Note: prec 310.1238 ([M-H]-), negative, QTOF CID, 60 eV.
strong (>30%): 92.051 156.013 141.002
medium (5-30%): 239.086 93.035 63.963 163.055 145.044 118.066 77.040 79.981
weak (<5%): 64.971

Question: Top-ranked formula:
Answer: C14H21N3O3S
Question: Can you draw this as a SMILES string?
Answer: CCNC(=O)N1CCCC(NS(=O)(=O)c2ccccc2)C1
